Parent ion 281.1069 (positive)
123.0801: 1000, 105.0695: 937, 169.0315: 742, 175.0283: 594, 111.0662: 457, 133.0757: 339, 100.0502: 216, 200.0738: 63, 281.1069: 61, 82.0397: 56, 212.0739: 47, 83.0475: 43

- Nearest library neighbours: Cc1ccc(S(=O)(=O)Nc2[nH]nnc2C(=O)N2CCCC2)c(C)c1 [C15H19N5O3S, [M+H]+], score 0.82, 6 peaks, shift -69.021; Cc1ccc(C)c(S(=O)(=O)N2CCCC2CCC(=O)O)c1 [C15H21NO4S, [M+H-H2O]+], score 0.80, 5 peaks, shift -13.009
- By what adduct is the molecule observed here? [M+H]+
- Formula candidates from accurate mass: C12H16N4O2S (+0.8 ppm), C11H18ClFN2O3 (+2.2 ppm), C10H18FN2O4P (+2.9 ppm), C9H17FN4O3S (-3.3 ppm); 13 CHNOPSFCl formulas within 5 ppm
- Formula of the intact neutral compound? C12H16N4O2S
- What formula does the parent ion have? C12H17N4O2S+
- SMILES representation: Cc1ccc(S(=O)(=O)N(C)Cc2ncn[nH]2)c(C)c1
- MS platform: Orbitrap ID-X
- Which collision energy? 30% (normalized)
